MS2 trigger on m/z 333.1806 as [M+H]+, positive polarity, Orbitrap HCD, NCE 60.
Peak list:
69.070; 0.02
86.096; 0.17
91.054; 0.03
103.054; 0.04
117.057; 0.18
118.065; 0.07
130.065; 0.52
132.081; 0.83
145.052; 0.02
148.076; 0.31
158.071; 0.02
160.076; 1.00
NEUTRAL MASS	332.1736
PRECURSOR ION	C18H25N2O4+
FRAGMENTS	160.076 C10H10NO+; 148.076 C9H10NO+; 132.081 C9H10N+; 130.065 C9H8N+; 118.065 C8H8N+; 117.057 C8H7N+; 86.096 C5H12N+
DIAGNOSTIC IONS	86.096 = leucine/isoleucine immonium
FORMULA	C18H24N2O4
RDBE	8
CLASS	Carboxylic acids and derivatives / Amino acids, peptides, and analogues
GROUPS	carboxylic acid; amide; methoxy; benzene ring; indole
SMILES	COc1cccc2ccn(CCC(=O)NC(CC(C)C)C(=O)O)c12
